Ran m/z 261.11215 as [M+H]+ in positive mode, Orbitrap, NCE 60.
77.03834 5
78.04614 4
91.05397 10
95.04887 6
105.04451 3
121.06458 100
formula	C15H16O4
precursor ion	C15H17O4+
diagnostic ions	121.06458 = methoxybenzyl, 91.05397 = benzyl/tropylium, 77.03834 = phenyl
smiles	c1cc(CCc2cc(OC)cc(=O)o2)ccc1OC
name	7,8-Dihydroyangonin
